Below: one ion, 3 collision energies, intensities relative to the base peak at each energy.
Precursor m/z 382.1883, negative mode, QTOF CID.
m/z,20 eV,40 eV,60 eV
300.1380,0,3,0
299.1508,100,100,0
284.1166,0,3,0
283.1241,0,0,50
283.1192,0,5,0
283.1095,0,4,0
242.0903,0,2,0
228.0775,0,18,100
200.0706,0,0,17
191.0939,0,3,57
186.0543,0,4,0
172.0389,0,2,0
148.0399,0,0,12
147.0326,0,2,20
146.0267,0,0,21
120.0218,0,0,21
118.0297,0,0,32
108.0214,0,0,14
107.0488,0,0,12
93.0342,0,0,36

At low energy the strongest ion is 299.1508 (C16H19N4O2-), but at high energy 228.0775 (C12H10N3O2-) outgrows it.
By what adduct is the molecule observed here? [M-H]-. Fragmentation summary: 299.1508 C16H19N4O2-, 228.0775 C12H10N3O2-, 191.0939 C9H11N4O-, 148.0399 C8H6NO2-, 120.0218 C5H2N3O-, 118.0297 C7H4NO-, 108.0214 C4H2N3O-, 107.0488 C7H7O-. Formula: C20H25N5O3. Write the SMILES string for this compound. COc1ccc(C(=O)Nc2c[nH]nc2C2CCCN(C(=O)NC3CC3)C2)cc1.
